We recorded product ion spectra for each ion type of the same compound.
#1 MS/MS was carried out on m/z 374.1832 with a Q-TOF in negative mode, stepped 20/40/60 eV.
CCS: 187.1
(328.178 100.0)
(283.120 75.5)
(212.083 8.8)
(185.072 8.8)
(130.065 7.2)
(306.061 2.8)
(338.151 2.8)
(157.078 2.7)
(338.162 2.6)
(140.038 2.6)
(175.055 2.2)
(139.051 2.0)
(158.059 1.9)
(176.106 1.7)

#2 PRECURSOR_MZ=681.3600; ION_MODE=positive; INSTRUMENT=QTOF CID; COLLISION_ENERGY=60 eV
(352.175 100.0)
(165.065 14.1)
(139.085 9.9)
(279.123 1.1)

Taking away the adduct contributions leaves 329.1850 from 374.1832 as [M+HCOO]-; 329.1854 from 681.3600 as [2M+Na]+.
So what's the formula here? C17H23N5O2. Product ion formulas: from the [M+HCOO]- precursor, 328.178 C17H22N5O2-; 283.120 C15H15N4O2-; 212.083 C12H10N3O-; 185.072 C11H9N2O-. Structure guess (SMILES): n1cc(-c2cccc(CNC(=O)NC(C)C(=O)N(C)C)c2)cn1C.
